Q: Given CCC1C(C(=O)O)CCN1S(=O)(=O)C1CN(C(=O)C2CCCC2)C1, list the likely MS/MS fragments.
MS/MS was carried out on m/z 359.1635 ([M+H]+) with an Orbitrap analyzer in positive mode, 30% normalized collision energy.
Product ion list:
359.1626 4 C16H27N2O5S+
263.1059 32 C10H19N2O4S+
199.1440 21
184.1332 2
182.1175 43
170.1175 32
156.1018 47
152.1068 6 C9H14NO+
144.1018 27 C7H14NO2+
126.0911 2 C7H12NO+
97.0647 27 C6H9O+
69.0698 100 C5H9+
56.0494 19 C3H6N+
